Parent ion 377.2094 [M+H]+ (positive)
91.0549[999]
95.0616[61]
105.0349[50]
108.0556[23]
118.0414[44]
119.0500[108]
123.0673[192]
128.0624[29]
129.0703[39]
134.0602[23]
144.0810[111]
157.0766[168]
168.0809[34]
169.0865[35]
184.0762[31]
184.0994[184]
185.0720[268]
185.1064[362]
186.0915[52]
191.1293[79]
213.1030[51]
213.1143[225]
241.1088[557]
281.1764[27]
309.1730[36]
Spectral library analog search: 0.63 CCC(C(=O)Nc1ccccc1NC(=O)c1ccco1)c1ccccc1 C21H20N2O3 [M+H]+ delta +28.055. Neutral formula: C21H24N6O. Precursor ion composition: C21H25N6O+. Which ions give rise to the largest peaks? 241.1088 C13H13N4O+, 213.1143 C12H13N4+, 185.0720 C11H9N2O+, 123.0673 C5H7N4+, 91.0549 C7H7+. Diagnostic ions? 105.0349 = benzoyl; 91.0549 = benzyl/tropylium. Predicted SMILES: c1cnn(Cc2ccc(C(=O)N3CCc4nnn(C5CC(C)C5)c4C3)cc2)c1. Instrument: Bruker timsTOF Pro 2. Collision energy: 40 eV. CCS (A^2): 195.1.
